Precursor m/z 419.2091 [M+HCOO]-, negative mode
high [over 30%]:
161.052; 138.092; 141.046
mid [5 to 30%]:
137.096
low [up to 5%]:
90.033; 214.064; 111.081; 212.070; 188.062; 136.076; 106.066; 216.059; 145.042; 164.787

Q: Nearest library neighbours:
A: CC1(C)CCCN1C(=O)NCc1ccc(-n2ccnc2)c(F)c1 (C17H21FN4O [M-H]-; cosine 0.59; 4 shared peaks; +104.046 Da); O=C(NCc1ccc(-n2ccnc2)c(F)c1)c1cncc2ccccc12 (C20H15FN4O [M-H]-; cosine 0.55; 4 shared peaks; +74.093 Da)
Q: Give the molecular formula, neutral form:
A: C20H27FN4O2
Q: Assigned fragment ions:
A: 161.052 C9H6FN2-; 141.046 C9H5N2-; 138.092 C8H12NO-; 137.096 C9H13O-
Q: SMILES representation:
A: c1(F)cc(CNC(=O)NC(CCO)C2CCCCC2)ccc1-n1ccnc1
Q: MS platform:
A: Bruker timsTOF Pro 2
Q: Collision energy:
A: 60 eV
Q: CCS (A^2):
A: 207.1
